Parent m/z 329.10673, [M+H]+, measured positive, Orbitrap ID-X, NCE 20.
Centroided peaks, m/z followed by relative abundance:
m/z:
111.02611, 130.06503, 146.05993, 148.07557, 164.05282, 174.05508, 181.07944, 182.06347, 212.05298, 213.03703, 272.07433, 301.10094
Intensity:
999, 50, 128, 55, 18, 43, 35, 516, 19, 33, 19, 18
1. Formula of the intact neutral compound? C16H16N4O2S
2. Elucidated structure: N(CCc1cccs1)C(=O)CCn1nnc2ccccc2c1=O
